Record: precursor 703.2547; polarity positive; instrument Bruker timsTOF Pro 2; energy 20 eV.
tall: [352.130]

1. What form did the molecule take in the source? [2M+H]+
2. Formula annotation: C16H18FN3O5
3. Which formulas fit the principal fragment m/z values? 352.130 C16H19FN3O5+
4. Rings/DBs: 9
